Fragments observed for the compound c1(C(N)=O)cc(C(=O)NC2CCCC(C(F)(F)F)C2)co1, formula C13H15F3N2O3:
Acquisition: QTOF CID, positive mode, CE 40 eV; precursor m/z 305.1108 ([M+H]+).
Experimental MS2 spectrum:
69.0336[16] C4H5O+
91.0544[10]
92.9973[20] C5HO2+
95.0132[75] C5H3O2+
109.0453[19] C7H6F+
111.0609[42] C7H8F+
112.0396[58] C5H6NO2+
120.0085[4] C6H2NO2+
120.9923[47] C6HO3+
131.0671[26] C7H9F2+
138.0190[100] C6H4NO3+
155.0455[46] C6H7N2O3+
Ion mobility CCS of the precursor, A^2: 170.3
